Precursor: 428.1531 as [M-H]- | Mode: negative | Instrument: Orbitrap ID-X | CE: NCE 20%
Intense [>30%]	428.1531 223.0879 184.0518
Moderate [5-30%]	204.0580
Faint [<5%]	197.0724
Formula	C24H20FN5O2
Precursor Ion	C24H19FN5O2-
Groups	amide, benzene ring, pyridine, pyrazole, aryl fluoride
Smiles	CC(NC(=O)c1cn[nH]c1-c1ccccc1F)c1ccc(NC(=O)c2ccncc2)cc1
